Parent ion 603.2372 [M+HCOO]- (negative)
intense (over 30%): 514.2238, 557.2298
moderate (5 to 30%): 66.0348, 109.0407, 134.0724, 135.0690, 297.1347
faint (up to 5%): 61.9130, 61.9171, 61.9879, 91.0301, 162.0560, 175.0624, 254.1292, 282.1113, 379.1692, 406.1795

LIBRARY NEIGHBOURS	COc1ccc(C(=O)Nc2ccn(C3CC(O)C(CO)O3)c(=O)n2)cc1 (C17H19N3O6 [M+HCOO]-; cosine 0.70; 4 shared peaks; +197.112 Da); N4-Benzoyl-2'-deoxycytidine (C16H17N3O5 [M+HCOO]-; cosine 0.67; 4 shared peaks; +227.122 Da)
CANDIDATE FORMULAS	C30H31FN6O4 (-0.2 ppm), C25H40ClF4N2O3P (-2.0 ppm), C16H37F3N8O8S (-3.1 ppm); 231 CHNOPSFCl formulas within 5 ppm
FORMULA	C30H31FN6O4
SMILES	COc1c(C)cc(NC(=O)c2nn(Cc3ccc(F)cc3)c3c2CN(C(=O)c2ccc[nH]2)CC3(C)C(N)=O)cc1C
INSTRUMENT	Orbitrap ID-X
COLLISION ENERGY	merged NCE 15/20/60
